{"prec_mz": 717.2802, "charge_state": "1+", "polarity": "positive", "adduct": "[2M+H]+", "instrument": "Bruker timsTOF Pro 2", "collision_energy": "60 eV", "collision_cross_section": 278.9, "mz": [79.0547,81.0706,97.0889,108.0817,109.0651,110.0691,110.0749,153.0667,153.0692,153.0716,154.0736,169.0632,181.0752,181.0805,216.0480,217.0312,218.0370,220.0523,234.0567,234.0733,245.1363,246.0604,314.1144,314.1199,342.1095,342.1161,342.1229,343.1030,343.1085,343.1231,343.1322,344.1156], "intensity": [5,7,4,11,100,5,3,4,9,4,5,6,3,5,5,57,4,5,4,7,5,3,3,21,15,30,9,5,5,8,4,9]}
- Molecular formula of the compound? C19H22N2O3S
- Key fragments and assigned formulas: 342.1161 C19H20NO3S+, 109.0651 C7H9O+, 108.0817 C7H10N+
- Compute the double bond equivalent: 10
- Compound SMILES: NC(=O)C1CCCCC1NS(=O)(=O)c1ccc(-c2ccccc2)cc1
